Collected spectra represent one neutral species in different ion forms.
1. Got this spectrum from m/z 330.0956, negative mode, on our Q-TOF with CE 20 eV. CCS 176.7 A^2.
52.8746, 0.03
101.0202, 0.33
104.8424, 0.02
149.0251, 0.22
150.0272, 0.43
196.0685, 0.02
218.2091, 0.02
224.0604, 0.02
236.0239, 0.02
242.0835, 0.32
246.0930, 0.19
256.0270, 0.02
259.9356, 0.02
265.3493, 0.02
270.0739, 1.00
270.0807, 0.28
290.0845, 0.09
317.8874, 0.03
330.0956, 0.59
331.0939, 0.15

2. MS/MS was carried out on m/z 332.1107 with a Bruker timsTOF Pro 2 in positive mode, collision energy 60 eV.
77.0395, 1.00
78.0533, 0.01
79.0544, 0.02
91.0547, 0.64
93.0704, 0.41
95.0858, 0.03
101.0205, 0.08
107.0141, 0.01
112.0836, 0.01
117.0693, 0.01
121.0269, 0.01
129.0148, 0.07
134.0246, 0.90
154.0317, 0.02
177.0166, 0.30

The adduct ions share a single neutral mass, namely 331.1029 from 330.0956 as [M-H]-, 331.1034 from 332.1107 as [M+H]+.
1. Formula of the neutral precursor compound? C15H16F3NO4
2. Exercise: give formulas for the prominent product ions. from the [M+H]+ precursor, 177.0166 C7H4F3O2+, 129.0148 C6H3F2O+, 95.0858 C7H11+, 93.0704 C7H9+, 91.0547 C7H7+
3. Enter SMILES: Cc1occ(C(F)(F)F)c1C(=O)NC1CC2CC(C(=O)O)CC21
